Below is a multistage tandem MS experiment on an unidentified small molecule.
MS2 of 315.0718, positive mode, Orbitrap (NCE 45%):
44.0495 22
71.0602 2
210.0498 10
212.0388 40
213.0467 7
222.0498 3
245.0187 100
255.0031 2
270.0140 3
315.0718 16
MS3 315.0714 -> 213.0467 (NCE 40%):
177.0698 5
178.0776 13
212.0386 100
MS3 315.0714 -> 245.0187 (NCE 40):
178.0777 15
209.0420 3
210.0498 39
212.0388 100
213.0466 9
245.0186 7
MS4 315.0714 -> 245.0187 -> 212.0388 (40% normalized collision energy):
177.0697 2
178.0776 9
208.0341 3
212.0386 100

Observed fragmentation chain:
C17H16ClN2S+ -(C3H6N2S)-> C14H10Cl+
C17H16ClN2S+ -(C3H6N2)-> C14H10ClS+ -(HS)-> C14H9Cl+
By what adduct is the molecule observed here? [M+H]+
Q: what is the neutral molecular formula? C17H15ClN2S
Connectivity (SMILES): Clc1ccc2c(c1)C(C1=NCCN1)c1ccccc1CS2
